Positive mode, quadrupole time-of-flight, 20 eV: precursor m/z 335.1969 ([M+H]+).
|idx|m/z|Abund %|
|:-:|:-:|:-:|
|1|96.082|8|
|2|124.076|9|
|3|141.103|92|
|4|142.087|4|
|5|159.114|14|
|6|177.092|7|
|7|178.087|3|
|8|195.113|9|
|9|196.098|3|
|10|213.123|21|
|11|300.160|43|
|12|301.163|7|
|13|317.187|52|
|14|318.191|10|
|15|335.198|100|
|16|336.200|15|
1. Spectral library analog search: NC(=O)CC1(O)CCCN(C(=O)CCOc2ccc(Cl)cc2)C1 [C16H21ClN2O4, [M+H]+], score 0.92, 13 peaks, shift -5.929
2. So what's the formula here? C18H26N2O4
3. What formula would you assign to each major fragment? 317.187 C18H25N2O3+; 300.160 C18H22NO3+; 213.123 C10H17N2O3+; 195.113 C10H15N2O2+; 159.114 C7H15N2O2+; 141.103 C7H13N2O+; 124.076 C7H10NO+; 96.082 C6H10N+
4. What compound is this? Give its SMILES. Cc1cccc(C)c1OCCC(=O)N1CCCC(O)(CC(N)=O)C1
